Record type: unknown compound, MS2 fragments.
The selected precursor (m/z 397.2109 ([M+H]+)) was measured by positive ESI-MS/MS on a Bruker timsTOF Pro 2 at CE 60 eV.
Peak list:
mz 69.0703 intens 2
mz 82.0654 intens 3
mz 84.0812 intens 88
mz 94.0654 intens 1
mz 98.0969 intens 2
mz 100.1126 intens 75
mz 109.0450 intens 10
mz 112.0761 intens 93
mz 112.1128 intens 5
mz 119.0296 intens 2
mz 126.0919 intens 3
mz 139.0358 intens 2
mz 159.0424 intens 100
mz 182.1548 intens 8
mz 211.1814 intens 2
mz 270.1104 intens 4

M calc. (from [M+H]+): 397.2109 - 1.0073 = 396.2036 Da
formula_candidates=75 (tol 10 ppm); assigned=C21H27F3N2O2; error=+2.9 ppm; rdbe=8
Explained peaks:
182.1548 C11H20NO+, loss of C10H8F3NO
159.0424 C8H6F3+, loss of C13H22N2O2
112.1128 C7H14N+, loss of C14H14F3NO2
112.0761 C6H10NO+, loss of C15H18F3NO
109.0450 C7H6F+, loss of C14H22F2N2O2
100.1126 C6H14N+, loss of C15H14F3NO2
84.0812 C5H10N+, loss of C16H18F3NO2; tetrahydropyridinium (piperidine type)
Structural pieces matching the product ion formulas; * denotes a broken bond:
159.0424 *Cc1cccc(C(F)(F)F)c1
100.1126 *N1CCC(C)CC1
Result: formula C21H27F3N2O2, SMILES CC1CCN(C(=O)C2CCCN(C(=O)Cc3cccc(C(F)(F)F)c3)C2)CC1
